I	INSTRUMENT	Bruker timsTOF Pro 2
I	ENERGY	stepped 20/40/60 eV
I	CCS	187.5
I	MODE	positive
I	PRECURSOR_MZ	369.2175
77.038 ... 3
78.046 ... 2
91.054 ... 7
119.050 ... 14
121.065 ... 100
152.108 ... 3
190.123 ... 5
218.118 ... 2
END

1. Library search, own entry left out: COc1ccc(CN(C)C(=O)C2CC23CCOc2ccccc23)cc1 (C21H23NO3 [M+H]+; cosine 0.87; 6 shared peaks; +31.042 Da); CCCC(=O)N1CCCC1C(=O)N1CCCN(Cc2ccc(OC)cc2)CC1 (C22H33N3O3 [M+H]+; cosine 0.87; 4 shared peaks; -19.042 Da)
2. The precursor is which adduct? [M+H]+
3. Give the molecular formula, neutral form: C22H28N2O3
4. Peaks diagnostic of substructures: 121.065 = methoxybenzyl; 91.054 = benzyl/tropylium; 77.038 = phenyl
5. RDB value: 10
6. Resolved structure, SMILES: COc1ccc(CN(C)C(=O)C(NC(=O)c2cccc(C)c2)C(C)C)cc1
